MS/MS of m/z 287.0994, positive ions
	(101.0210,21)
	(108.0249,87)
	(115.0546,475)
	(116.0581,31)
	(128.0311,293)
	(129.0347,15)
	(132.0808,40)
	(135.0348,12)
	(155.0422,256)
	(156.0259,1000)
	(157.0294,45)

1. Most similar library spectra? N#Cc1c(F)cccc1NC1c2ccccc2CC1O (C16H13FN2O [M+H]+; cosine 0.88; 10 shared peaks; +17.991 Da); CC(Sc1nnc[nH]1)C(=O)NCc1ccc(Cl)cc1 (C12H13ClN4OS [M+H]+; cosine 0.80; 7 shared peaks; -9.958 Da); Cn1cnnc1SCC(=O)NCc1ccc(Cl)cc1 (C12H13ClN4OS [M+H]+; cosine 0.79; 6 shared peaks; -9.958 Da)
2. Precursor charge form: [M+H]+
3. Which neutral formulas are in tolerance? C16H12F2N2O (+1.2 ppm), C11H10N8O2 (-1.9 ppm), C12H21Cl2FO2 (+6.5 ppm), C9H15N6O3P (-7.7 ppm); 40 CHNOPSFCl formulas within 10 ppm
4. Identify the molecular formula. C16H12F2N2O
5. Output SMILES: c1ccc2c(c1)CC(O)C2Nc1c(F)cc(C#N)cc1F
6. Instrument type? Bruker timsTOF Pro 2
7. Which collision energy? 40 eV
8. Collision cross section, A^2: 163.4
